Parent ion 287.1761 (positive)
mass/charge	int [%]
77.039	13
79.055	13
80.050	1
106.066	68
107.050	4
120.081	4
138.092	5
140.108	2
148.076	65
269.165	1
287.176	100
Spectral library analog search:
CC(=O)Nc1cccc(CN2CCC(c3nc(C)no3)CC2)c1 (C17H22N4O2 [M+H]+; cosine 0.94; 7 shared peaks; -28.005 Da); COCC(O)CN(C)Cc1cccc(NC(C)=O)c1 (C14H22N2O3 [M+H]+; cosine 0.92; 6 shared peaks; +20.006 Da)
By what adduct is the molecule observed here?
[M+H]+
Formula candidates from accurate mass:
C17H22N2O2 (+2.4 ppm), C11H24F2N2O4 (-5.6 ppm), C10H19FN8O (+7.8 ppm), C14H26N2O2S (-9.3 ppm); 16 CHNOPSFCl formulas within 10 ppm
What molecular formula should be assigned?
C17H22N2O2
Which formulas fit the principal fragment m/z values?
148.076 C9H10NO+; 106.066 C7H8N+; 79.055 C6H7+
Diagnostic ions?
77.039 = phenyl
Anyone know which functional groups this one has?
amide, tertiary amine, benzene ring, pyrrolidine
Proposed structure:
CC(=O)Nc1cccc(CN2CC3C4CCC(O4)C3C2)c1
Instrument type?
Bruker timsTOF Pro 2
CE:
20/40/60 eV combined
CCS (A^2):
167.8
